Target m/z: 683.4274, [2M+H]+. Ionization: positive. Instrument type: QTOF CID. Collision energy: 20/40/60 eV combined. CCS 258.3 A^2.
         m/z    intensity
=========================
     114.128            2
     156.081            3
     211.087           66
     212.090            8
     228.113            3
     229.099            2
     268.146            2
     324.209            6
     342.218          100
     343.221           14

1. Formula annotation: C20H27N3O2
2. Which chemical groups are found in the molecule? amide, alcohol, aniline nitrogen, benzene ring, pyridine
3. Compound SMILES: CCC(NC(=O)c1cccc(NCc2ccccn2)c1)C(O)C(C)C
